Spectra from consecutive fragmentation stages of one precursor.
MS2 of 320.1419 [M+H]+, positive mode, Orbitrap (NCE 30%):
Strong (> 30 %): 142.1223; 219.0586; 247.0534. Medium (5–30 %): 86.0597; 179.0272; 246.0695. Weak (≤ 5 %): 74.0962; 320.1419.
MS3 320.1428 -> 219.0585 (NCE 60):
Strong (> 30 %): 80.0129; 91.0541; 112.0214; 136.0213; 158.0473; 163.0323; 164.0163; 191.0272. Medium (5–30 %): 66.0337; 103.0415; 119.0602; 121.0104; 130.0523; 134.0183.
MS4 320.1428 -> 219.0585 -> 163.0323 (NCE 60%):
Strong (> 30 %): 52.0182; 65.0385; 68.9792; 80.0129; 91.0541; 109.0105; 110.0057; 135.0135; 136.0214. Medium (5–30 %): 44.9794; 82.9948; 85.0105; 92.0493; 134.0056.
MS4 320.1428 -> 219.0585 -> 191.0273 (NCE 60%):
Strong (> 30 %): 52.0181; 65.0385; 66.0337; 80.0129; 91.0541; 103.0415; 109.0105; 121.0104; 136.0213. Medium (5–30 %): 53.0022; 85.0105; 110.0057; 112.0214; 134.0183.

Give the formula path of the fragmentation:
C16H22N3O2S+ -(C5H11NO)-> C11H11N2OS+ -(C3H4O)-> C8H7N2S+
C16H22N3O2S+ -(C5H11NO)-> C11H11N2OS+ -(C2H4)-> C9H7N2OS+
formula: C16H21N3O2S
smiles: O=C(CCCn1nc(-c2cccs2)ccc1=O)NC(C)CC
